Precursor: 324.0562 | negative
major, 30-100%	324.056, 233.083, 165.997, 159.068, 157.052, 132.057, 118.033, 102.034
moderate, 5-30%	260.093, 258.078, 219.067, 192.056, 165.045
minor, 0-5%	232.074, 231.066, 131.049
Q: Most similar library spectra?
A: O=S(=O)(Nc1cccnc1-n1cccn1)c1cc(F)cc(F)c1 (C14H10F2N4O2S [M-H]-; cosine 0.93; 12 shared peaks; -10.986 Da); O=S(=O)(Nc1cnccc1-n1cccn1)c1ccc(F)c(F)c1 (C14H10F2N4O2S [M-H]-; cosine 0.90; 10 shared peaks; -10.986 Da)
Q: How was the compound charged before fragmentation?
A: [M-H]-
Q: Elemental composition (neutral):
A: C15H11N5O2S
Q: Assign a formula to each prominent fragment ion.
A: 159.068 C8H7N4-, 157.052 C8H5N4-, 102.034 C7H4N-
Q: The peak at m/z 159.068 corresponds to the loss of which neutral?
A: C7H3NO2S
Q: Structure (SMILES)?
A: c1ccnc(-n2cccn2)c1NS(=O)(=O)c1cccc(C#N)c1
Q: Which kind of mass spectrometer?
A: Bruker timsTOF Pro 2
Q: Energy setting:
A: 40 eV
Q: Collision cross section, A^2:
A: 169.0
